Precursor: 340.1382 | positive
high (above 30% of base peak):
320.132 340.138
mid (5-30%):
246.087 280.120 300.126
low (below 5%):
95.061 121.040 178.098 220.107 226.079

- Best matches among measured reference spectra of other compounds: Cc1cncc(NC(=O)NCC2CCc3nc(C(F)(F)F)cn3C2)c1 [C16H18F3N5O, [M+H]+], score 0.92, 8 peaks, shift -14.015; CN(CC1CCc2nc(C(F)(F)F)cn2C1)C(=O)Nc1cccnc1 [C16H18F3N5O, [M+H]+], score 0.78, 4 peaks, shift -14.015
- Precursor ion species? [M+H]+
- Formulas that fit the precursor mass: C15H16F3N5O (+0.7 ppm), C12H26ClN5S2 (-2.6 ppm), C10H23ClN7O2P (-8.9 ppm); 51 CHNOPSFCl formulas within 10 ppm
- Write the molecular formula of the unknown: C15H16F3N5O
- SMILES: O=C(NCC1CCc2nc(C(F)(F)F)cn2C1)Nc1cccnc1
- Instrument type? Bruker timsTOF Pro 2
- Which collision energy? 20 eV
- CCS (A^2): 170.7
